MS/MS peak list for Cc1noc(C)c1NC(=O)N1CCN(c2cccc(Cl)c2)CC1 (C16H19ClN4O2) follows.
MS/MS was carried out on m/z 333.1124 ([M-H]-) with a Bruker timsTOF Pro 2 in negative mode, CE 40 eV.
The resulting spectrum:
• 138.043;100
• 98.026;48
• 123.020;42 C5H3N2O2-
• 126.011;37 C6H5ClN-
• 195.070;23 C10H12ClN2-
• 152.027;14 C8H7ClN-
• 70.030;9 C3H4NO-
• 96.033;7
• 140.026;7 C7H7ClN-
• 110.048;6
• 111.056;6 C5H7N2O-
• 97.041;5 C4H5N2O-
• 92.051;4 C6H6N-
• 123.055;4 C6H7N2O-
• 96.009;2
